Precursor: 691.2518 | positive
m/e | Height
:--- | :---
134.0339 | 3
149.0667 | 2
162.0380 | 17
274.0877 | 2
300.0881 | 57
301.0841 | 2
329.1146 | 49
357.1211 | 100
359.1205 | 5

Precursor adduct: [2M+Na]+
Anyone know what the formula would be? C15H19ClN6O
Top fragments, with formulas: 162.0380 C4H5N5NaO+
Deduced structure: Cn1nnc(CNC(=O)N2CCC(c3cccc(Cl)c3)CC2)n1
Instrument: Bruker timsTOF Pro 2
Which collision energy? 60 eV
CCS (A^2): 254.7
